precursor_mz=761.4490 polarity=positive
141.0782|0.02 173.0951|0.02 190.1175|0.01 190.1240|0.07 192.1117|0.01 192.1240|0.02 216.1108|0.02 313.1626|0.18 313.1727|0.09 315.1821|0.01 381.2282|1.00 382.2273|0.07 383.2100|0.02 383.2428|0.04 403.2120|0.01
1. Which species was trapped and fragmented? [2M+H]+
2. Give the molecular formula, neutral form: C22H28N4O2
3. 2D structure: COc1ccc2c(c1)C1(CC1)CN(C(=O)Nc1cc(C)n(C(C)C3CC3)n1)C2
4. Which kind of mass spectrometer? Bruker timsTOF Pro 2
5. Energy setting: 40 eV
